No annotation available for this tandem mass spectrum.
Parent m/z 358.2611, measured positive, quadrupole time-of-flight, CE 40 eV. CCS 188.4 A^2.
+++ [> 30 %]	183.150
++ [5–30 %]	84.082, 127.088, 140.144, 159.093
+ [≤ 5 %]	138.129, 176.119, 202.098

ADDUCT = [M+H]+
FORMULA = C20H31N5O
SMILES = CC(C)CN1CCC(NC(=O)NCCc2nn(C)c3ccccc23)CC1
NAME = 3-[2-(1-methyl-1H-indazol-3-yl)ethyl]-1-[1-(2-methylpropyl)piperidin-4-yl]urea
